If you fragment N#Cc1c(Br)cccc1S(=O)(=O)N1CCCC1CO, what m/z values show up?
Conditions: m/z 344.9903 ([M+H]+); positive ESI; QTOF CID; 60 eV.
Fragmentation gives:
75.0111=2%|75.0233=2%|83.0731=11%|90.0435=9%|95.0596=5%|100.0190=100%|101.0265=41%|119.0370=2%|128.0502=10%|143.0594=12%|168.0690=2%|179.9444=62%|193.9576=2%|207.9504=57%|243.9032=10%|260.9324=13%
CCS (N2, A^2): 158.8
